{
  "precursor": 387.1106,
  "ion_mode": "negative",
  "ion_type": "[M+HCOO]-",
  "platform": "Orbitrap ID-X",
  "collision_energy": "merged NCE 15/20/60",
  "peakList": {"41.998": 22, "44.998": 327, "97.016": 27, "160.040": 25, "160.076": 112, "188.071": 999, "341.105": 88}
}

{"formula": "C19H19ClN2O2", "smiles": "Cc1c(Cl)cccc1N1CC(C(=O)NCc2ccccc2)CC1=O", "name": "N-benzyl-1-(3-chloro-2-methylphenyl)-5-oxopyrrolidine-3-carboxamide"}
